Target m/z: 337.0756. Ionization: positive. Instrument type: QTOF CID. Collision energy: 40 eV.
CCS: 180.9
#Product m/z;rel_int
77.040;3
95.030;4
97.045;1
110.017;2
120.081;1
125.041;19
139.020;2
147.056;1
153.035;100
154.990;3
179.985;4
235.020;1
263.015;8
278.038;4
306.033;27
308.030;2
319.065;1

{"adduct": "[M+H]+", "formula": "C16H14ClFN2O3", "fragments": "306.033 C15H10ClFNO3+; 278.038 C14H10ClFNO2+; 153.035 C8H6FO2+; 125.041 C7H6FO+; 95.030 C6H4F+", "smiles": "c1c(C(=O)Nc2ccc(Cl)c(C(=O)NC)c2)ccc(F)c1OC", "name": "2-chloro-5-(4-fluoro-3-methoxybenzamido)-N-methylbenzamide"}
